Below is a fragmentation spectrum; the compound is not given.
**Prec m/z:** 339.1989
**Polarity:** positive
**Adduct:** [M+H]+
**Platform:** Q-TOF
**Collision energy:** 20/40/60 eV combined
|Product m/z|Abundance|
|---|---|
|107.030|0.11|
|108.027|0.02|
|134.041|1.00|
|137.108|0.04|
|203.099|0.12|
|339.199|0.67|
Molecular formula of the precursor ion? C20H24FN4+
Note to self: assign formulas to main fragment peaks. 203.099 C12H12FN2+, 137.108 C8H13N2+, 134.041 C8H5FN+, 107.030 C7H4F+
Looking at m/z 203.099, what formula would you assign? C12H12FN2+
What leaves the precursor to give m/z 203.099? C8H12N2
Q: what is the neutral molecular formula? C20H23FN4
What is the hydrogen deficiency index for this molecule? 11
Resolved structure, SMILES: Cc1nc2c(n1C1CCN(Cc3ccc(F)c(C#N)c3)C1)CCCC2
